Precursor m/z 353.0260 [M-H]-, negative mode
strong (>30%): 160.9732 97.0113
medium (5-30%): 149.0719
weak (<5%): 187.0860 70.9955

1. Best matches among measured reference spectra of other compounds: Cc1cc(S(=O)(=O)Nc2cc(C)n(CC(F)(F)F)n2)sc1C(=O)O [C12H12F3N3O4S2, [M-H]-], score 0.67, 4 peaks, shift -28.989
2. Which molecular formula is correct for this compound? C14H14N2O5S2
3. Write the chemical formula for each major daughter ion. 160.9732 C5H5O2S2-, 149.0719 C8H9N2O-, 97.0113 C5H5S-
4. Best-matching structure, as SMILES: c1cc(NS(=O)(=O)c2cc(C)c(C(=O)O)s2)ccc1NC(C)=O
5. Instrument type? Bruker timsTOF Pro 2
6. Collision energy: 40 eV
7. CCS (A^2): 178.6
